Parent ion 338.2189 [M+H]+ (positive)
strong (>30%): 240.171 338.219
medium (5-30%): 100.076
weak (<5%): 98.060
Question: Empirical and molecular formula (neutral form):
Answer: C16H27N5O3
Question: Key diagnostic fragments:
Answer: 100.076 = methylene-morpholinium
Question: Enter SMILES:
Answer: CCc1nnc(C(C)N2CCN(C(=O)CN3CCOCC3)CC2)o1
Question: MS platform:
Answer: Bruker timsTOF Pro 2
Question: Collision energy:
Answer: 20 eV
Question: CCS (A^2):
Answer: 174.1
